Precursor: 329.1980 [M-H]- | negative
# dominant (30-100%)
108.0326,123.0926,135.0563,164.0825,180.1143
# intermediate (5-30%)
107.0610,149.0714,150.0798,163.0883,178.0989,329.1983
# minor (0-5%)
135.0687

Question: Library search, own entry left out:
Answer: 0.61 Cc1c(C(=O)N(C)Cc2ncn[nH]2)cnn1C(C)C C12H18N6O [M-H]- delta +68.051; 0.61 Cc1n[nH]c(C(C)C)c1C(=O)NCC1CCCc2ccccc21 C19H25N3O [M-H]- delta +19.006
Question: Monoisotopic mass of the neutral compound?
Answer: 330.2056
Question: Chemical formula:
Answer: C18H26N4O2
Question: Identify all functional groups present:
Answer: amide, methoxy, pyridine, pyrazole
Question: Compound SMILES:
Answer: COc1c(C)cnc(CN(C)C(=O)c2c[nH]nc2C(C)(C)C)c1C
Question: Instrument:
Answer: Bruker timsTOF Pro 2
Question: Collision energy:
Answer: 40 eV
Question: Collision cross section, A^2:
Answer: 182.2
